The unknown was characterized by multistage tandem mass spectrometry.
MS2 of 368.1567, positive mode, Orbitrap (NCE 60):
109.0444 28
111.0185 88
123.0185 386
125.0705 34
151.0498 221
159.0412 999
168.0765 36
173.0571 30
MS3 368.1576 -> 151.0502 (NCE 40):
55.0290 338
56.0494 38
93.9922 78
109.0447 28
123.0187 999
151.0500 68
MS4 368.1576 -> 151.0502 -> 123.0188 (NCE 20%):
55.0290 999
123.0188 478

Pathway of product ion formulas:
C18H21F3N3O2+ -(C11H14F3N)-> C7H7N2O2+ -(C2H4)-> C5H3N2O2+
Fragmented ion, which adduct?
[M+H]+
Provide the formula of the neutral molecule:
C18H20F3N3O2
Tentative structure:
CC(C)C(NC(=O)c1cnn2c1OCCC2)c1cccc(C(F)(F)F)c1
